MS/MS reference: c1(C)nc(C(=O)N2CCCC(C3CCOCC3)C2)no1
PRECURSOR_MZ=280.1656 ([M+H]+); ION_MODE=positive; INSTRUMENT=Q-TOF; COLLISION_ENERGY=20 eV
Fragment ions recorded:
112.076:6 133.102:7 150.128:3 152.107:9 166.123:7 168.139:15 178.123:6 194.119:3 196.134:51 220.145:4 238.156:100 280.166:23
CCS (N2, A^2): 164.5
